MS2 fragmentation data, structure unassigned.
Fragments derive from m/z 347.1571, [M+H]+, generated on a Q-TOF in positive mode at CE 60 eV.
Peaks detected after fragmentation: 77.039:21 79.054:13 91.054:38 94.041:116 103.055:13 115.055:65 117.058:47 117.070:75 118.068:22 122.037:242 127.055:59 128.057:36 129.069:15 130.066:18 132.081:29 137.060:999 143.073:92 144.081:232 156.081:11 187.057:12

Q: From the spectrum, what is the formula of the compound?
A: C19H20F2N2O2
Q: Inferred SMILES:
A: FC(F)Oc1ccc(CNCCc2c[nH]c3ccccc23)cc1OC
Q: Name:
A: {[4-(difluoromethoxy)-3-methoxyphenyl]methyl}[2-(1H-indol-3-yl)ethyl]amine
